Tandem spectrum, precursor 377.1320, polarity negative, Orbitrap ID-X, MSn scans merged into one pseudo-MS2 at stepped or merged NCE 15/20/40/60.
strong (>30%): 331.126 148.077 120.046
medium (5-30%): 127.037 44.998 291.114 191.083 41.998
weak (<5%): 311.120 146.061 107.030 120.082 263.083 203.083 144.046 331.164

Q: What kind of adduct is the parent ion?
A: [M+HCOO]-
Q: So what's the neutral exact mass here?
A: 332.1336
Q: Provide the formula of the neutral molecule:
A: C18H18F2N2O2
Q: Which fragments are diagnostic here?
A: 41.998 = cyanate
Q: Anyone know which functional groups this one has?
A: amide; benzene ring; pyridine; aryl fluoride
Q: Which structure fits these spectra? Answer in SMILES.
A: O=C(NCCc1cccc(F)c1F)c1cc(=O)[nH]c2c1CCCC2
